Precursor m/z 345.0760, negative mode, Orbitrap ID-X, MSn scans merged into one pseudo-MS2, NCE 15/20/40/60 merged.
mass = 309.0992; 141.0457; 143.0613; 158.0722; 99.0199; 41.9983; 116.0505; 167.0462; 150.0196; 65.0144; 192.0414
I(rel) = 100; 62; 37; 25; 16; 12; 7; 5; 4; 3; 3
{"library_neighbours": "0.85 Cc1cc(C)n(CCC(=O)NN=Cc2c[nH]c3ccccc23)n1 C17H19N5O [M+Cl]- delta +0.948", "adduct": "[M+Cl]-", "formula": "C16H14N4O3", "groups": "amide, benzene ring, indole, furan", "smiles": "O=C(CNC(=O)c1ccco1)NN=Cc1c[nH]c2ccccc12"}
